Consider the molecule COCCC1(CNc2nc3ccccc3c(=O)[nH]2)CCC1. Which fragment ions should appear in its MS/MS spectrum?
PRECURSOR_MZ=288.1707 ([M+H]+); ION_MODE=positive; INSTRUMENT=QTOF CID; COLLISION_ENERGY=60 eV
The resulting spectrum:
strong (>30%): 90.034 117.045 [C7H5N2+] 145.040 [C8H5N2O+]
medium (5-30%): 67.054 [C5H7+] 77.038 [C6H5+] 162.067 [C8H8N3O+]
weak (<5%): 91.054 [C7H7+]
CCS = 165.1
